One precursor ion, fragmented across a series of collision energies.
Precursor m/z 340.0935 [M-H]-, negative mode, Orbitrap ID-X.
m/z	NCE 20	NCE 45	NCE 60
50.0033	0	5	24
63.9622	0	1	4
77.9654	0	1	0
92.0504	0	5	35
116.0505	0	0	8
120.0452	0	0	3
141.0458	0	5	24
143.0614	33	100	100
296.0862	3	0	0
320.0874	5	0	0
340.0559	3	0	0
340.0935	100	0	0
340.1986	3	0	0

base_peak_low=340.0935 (C15H16F2N3O2S-); base_peak_high=143.0614 (C9H7N2-)
Fragments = 143.0614 C9H7N2-; 141.0458 C9H5N2-; 92.0504 C6H6N-; 50.0033 C3N-
Formula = C15H17F2N3O2S
Smiles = O=S(=O)(NC1CCC(F)(F)CC1)c1cnn(-c2ccccc2)c1
